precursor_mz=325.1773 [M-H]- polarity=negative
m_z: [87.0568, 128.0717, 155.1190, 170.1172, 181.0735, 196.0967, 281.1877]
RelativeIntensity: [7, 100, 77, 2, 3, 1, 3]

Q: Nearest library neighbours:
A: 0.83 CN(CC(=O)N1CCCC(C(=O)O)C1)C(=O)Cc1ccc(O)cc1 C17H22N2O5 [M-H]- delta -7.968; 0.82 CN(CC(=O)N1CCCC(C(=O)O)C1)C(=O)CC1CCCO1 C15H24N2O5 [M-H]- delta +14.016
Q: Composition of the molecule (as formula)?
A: C16H26N2O5
Q: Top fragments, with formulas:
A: 281.1877 C15H25N2O3-, 155.1190 C8H15N2O-, 128.0717 C6H10NO2-, 87.0568 C3H7N2O-
Q: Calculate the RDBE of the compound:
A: 5
Q: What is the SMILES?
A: CC1CC(C(=O)N(C)CC(=O)N2CCCC(C(=O)O)C2)CCO1
Q: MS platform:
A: Bruker timsTOF Pro 2
Q: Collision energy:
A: 40 eV
Q: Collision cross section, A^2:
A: 176.0
